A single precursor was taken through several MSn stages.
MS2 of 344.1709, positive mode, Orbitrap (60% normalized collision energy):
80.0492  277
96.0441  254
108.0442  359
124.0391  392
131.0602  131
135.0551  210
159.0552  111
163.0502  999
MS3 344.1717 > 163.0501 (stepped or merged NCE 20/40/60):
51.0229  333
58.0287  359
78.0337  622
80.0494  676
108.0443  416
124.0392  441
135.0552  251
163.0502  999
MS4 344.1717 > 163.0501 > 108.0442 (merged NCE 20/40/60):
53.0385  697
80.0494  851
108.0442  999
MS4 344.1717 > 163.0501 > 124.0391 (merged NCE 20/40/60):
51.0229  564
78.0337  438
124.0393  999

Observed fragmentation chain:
C17H22N5O3+ -(C9H15N3O)-> C8H7N2O2+ -(C2HNO)-> C6H6NO+
C17H22N5O3+ -(C9H15N3O)-> C8H7N2O2+ -(C2HN)-> C6H6NO2+
Ionized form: [M+H]+. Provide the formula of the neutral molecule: C17H21N5O3. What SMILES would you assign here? CNC(=O)c1ccc(C(=O)N2CCN(Cc3cc(C)no3)CC2)cn1.
